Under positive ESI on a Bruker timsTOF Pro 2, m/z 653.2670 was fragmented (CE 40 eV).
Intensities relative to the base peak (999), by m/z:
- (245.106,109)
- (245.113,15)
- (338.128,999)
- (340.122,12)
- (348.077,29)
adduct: [2M+Na]+
formula: C17H18FN3O2
fragments: 338.128 C17H18FN3NaO2+, 245.106 C12H15FN2NaO+
smiles: Cc1ccc(F)c(N2CCCC(NC(=O)c3ccc[nH]3)C2=O)c1
